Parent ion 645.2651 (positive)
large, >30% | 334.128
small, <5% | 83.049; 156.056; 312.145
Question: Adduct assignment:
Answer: [2M+Na]+
Question: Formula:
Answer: C16H17N5O2
Question: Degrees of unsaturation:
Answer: 11
Question: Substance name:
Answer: 3-methyl-2-{5-[(2S,3S)-3-[(1H-pyrazol-1-yl)methyl]oxolan-2-yl]-1,2,4-oxadiazol-3-yl}pyridine
Question: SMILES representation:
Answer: Cc1cccnc1-c1noc(C2OCCC2Cn2cccn2)n1
Question: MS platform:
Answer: Bruker timsTOF Pro 2
Question: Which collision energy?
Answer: stepped 20/40/60 eV
Question: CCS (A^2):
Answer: 232.4
